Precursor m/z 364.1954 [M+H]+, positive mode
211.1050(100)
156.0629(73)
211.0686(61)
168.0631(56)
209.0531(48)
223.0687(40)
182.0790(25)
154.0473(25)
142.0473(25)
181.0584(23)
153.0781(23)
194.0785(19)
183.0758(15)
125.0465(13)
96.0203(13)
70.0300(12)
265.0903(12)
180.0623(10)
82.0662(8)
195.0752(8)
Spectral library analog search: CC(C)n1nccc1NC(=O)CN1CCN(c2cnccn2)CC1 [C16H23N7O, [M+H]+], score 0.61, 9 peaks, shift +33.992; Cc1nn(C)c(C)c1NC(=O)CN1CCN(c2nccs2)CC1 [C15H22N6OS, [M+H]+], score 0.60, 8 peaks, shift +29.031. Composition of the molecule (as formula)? C18H23F2N5O. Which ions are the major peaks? 211.1050 C11H13F2N2+, 211.0686 C10H9F2N2O+, 209.0531 C10H7F2N2O+, 168.0631 C9H8F2N+, 156.0629 C8H8F2N+. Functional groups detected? amide; aniline nitrogen; benzene ring; aryl fluoride. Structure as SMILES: CC(C)(C)n1cc(C(=O)N2CCCN(c3ccc(F)c(F)c3)CC2)nn1. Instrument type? Bruker timsTOF Pro 2. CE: 40 eV. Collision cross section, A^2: 185.0.
